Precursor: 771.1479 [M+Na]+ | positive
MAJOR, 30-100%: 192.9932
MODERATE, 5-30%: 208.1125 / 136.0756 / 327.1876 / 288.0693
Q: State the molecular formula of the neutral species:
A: C37H36N2O9S3
Q: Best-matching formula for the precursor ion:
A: C37H36N2NaO9S3+
Q: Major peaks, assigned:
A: 208.1125 C15H14N+; 192.9932 C7H6NaO3S+
Q: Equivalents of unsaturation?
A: 21
Q: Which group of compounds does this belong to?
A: Benzene and substituted derivatives / Phenylmethylamines
Q: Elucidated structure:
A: CCN(Cc1cccc(S(=O)(=O)[O-])c1)c1ccc(C(=C2C=CC(=[N+](CC)Cc3cccc(S(=O)(=O)O)c3)C=C2)c2ccccc2S(=O)(=O)O)cc1
Q: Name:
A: Brillant blue
Q: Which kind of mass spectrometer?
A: Orbitrap ID-X
Q: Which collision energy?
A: 45% (normalized)
